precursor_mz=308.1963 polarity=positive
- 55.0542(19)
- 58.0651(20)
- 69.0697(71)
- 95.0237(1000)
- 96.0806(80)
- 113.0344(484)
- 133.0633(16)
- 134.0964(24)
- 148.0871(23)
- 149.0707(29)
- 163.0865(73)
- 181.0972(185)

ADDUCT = [M+H]+
FORMULA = C16H25N3O3
FRAGMENTS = 163.0865 C9H11N2O+, 96.0806 C6H10N+, 95.0237 C4H3N2O+, 69.0697 C5H9+
GROUPS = amide; alcohol; methoxy; piperidine; pyrazole
SMILES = COCC1(O)CCN(C(=O)c2ccn(C3CCCC3)n2)CC1
INSTRUMENT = Orbitrap ID-X
COLLISION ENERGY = NCE 60%
